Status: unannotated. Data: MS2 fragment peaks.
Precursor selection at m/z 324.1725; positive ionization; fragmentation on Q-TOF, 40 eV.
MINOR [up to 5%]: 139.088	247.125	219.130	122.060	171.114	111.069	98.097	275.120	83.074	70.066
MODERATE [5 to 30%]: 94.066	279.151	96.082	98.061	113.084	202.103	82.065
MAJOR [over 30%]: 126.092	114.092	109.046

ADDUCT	[M+H]+
NEUTRAL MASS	323.1645
PRECURSOR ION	C16H23FN3O3+
FRAGMENTS	279.151 C15H20FN2O2+; 126.092 C7H12NO+; 114.092 C6H12NO+; 113.084 C6H11NO+; 109.046 C7H6F+; 98.061 C5H8NO+; 96.082 C6H10N+; 82.065 C5H8N+
NEUTRAL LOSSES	CH3NO (formamide (or NH3 + CO)) to 279.151
DIAGNOSTIC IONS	109.046 = fluorobenzyl
FORMULA	C16H22FN3O3
RDBE	7
GROUPS	amide, methoxy, tertiary amine, benzene ring, pyrrolidine, aryl fluoride
SMILES	COCC1(C(N)=O)CCCN1CC(=O)NCc1ccccc1F
